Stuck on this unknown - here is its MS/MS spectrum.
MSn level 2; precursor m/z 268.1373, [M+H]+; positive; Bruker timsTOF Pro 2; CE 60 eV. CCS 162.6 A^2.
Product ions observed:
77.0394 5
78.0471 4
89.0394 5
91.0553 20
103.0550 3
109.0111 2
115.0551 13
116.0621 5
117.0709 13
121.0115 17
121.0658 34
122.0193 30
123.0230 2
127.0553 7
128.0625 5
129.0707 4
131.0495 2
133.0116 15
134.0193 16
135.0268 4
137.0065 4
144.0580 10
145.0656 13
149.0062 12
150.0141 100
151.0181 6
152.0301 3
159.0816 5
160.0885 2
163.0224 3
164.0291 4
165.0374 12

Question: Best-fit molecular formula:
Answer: C14H21NO2S
Question: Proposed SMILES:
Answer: COc1ccc2c(c1)C(NCC(C)O)CCCS2
